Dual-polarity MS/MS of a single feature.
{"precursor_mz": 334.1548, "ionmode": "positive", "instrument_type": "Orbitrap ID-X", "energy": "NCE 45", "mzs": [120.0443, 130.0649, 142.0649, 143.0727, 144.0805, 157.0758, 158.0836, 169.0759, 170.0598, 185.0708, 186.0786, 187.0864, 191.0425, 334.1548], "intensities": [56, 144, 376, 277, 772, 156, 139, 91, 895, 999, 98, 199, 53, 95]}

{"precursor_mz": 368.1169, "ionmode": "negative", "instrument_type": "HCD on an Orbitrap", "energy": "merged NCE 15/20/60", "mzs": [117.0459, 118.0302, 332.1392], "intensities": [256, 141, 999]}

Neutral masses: 333.1475 from 334.1548 as [M+H]+, 333.1475 from 368.1169 as [M+Cl]-.
{"formula": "C20H19N3O2", "fragments": "from the [M+H]+ precursor, 185.0708 C11H9N2O+, 170.0598 C11H8NO+, 144.0805 C10H10N+, 143.0727 C10H9N+, 142.0649 C10H8N+", "smiles": "CCOc1ccccc1C=NNC(=O)c1cc2ccccc2nc1C"}
